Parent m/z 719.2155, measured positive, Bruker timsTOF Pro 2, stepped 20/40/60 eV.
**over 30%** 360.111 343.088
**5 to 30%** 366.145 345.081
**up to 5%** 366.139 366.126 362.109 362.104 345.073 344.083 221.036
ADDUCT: [2M+H]+
FORMULA: C16H17N5O3S
PRECURSOR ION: C32H35N10O6S2+
